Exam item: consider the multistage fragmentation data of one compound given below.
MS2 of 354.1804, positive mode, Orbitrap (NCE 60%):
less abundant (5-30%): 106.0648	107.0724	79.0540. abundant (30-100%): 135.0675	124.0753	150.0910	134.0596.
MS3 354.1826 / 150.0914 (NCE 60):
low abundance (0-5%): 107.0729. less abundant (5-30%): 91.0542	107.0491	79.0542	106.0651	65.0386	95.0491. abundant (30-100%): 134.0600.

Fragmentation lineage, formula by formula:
C20H24N3O3+, minus C11H12N2O2 gives C9H12NO+
Adduct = [M+H]+
Formula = C20H23N3O3
Smiles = COc1ccc(C)cc1N1CC(C(=O)NCc2cccc(C)n2)CC1=O
